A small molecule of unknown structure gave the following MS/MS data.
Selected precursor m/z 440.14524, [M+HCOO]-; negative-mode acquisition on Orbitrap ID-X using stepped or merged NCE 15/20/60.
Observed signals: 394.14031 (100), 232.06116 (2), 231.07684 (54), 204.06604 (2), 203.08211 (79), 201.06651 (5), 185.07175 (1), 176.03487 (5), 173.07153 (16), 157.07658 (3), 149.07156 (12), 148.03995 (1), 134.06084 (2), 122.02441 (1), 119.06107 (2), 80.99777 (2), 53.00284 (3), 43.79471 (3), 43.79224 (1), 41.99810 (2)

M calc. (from [M+HCOO]-): 440.14524 - 44.9982 = 395.1470 Da
Searched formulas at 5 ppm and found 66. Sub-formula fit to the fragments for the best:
C19H23F2N3O2S -2.2 ppm, 99%
C9H28Cl2N9O2P -2.6 ppm, 80%
C21H21N3O5 -2.7 ppm, 99%
C12H23FN7O5P -3.0 ppm, 81%
Candidate C21H21N3O5 preferred (-2.7 ppm, RDBE 13); candidates such as C19H23F2N3O2S achieve the same coverage only with more heteroatom kinds.
Explaining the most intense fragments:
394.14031 C21H20N3O5-, loss of formic acid from the adduct (CH2O2)
231.07684 C12H11N2O3-, loss of C10H11NO4
203.08211 C11H11N2O2-, loss of C11H11NO5
201.06651 C11H9N2O2-, loss of C11H13NO5
176.03487 C9H6NO3-, loss of C13H16N2O4
173.07153 C10H9N2O-, loss of C12H13NO6
157.07658 C10H9N2-, loss of C12H13NO7
149.07156 C8H9N2O-, loss of C14H13NO6
53.00284 C3HO-, loss of C19H21N3O6
Suggested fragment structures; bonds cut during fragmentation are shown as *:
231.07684 *C(=O)CC(*)C(=O)Nc1cnc2c(c1)COCC2
176.03487 *C(=O)N(*)c1ccc2c(c1)OCCO2
149.07156 *Nc1cnc2c(c1)COCC2
Compound: O=C(Nc1cnc2c(c1)COCC2)C1CC(=O)N(c2ccc3c(c2)OCCO3)C1; Formula: C21H21N3O5
Any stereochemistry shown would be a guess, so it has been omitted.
